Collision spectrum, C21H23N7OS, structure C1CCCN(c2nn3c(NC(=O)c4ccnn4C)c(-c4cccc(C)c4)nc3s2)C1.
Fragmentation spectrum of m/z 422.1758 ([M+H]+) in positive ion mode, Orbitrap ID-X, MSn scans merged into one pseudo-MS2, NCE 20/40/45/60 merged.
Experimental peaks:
[m/z 41.039 rel 2.1 / m/z 53.002 rel 3.1 / m/z 54.034 rel 17.9 / m/z 69.070 rel 10.7 / m/z 71.990 rel 6.0 / m/z 109.039 rel 71.5 / m/z 110.084 rel 2.3 / m/z 111.091 rel 3.2 / m/z 119.049 rel 4.3 / m/z 128.053 rel 13.5 / m/z 172.063 rel 3.3 / m/z 254.116 rel 7.8 / m/z 287.133 rel 9.7 / m/z 340.122 rel 3.7 / m/z 422.175 rel 100.0]
